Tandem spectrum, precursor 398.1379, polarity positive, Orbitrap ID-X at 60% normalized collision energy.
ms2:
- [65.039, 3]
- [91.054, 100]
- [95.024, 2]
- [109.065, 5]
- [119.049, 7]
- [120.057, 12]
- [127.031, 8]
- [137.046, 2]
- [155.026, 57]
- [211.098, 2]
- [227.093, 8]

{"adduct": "[M+H]+", "diagnostic_ions": "91.054 = benzyl/tropylium", "formula": "C20H20ClN5O2", "groups": "amide, phenol, aniline nitrogen, benzene ring, pyrimidine, aryl chloride", "smiles": "NC(=O)c1cnc(NCCc2ccc(O)c(Cl)c2)nc1NCc1ccccc1"}
